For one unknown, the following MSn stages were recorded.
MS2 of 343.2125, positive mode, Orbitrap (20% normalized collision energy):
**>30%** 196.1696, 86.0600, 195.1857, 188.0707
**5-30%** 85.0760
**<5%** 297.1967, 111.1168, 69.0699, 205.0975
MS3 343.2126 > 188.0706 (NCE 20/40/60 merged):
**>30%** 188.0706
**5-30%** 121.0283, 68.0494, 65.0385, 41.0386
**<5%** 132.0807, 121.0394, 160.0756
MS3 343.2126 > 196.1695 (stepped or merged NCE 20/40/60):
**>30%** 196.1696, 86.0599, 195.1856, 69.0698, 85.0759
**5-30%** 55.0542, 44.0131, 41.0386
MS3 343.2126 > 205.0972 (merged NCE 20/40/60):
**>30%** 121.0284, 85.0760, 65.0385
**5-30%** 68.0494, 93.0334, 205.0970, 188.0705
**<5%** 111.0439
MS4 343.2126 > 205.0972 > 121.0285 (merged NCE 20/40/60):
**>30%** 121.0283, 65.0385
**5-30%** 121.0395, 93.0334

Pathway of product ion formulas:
C19H27N4O2+ -(C7H5N3O)-> C12H22NO+
Q: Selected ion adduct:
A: [M+H]+
Q: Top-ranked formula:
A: C19H26N4O2
Q: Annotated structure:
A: CC1CCCC(NC(=O)CCCn2nnc3ccccc3c2=O)C1C
